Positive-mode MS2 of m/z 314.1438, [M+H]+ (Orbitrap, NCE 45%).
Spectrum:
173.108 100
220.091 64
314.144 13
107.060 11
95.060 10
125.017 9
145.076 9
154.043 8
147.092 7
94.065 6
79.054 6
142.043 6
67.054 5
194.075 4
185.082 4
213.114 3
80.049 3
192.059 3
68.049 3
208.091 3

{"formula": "C16H19N5S", "smiles": "c1(N2CCC3CN(c4ccccn4)CC32)nnc(C2CC2)s1"}
